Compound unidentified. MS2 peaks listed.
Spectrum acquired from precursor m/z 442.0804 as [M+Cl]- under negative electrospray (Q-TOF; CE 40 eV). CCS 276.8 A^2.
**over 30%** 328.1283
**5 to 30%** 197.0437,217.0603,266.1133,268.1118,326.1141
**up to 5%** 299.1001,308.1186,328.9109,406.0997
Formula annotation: C16H20F3N3O4S. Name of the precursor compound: N-[4-acetamido-2-(trifluoromethyl)phenyl]-1-methanesulfonylpiperidine-3-carboxamide. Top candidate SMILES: C1CC(C(=O)Nc2ccc(NC(C)=O)cc2C(F)(F)F)CN(S(C)(=O)=O)C1.
